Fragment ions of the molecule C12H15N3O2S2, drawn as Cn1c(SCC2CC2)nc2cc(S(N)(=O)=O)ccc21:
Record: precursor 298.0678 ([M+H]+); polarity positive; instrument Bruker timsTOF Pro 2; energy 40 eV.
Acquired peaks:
244.022 100
228.997 3
181.043 3
164.041 69
163.033 15
131.061 3
